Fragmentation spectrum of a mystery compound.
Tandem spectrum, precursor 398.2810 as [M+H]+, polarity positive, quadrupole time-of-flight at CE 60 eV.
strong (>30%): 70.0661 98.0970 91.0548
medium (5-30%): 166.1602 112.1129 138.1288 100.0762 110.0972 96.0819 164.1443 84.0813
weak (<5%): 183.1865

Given [M+H]+, one obtains M = 398.2810 - 1.0073 = 397.2737 Da.
Within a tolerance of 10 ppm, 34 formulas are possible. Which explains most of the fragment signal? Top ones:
C21H36FN3O3 -0.9 ppm, 100%
C24H35N3O2 +2.0 ppm, 100%
C22H40NO3P -2.2 ppm, 99%
C17H32FN9O +5.9 ppm, 100%
C21H39N3O2S -6.5 ppm, 100%
Fragment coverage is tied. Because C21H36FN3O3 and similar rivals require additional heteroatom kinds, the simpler C24H35N3O2 is chosen (+2.0 ppm; RDBE 9).
Observed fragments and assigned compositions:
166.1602 C11H20N+, loss of C13H16N2O2
138.1288 C9H16N+, loss of C15H20N2O2
112.1129 C7H14N+, loss of C17H22N2O2
100.0762 C5H10NO+, loss of C19H26N2O
98.0970 C6H12N+, loss of C18H24N2O2
91.0548 C7H7+, loss of C17H29N3O2; benzyl/tropylium
70.0661 C4H8N+, loss of C20H28N2O2; pyrrolinium (proline/pyrrolidine immonium)
Correct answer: C1(N2CCCC(C(C)NC(=O)C3CCCN3C(=O)Cc3ccccc3)C2)CCC1 with formula C24H35N3O2
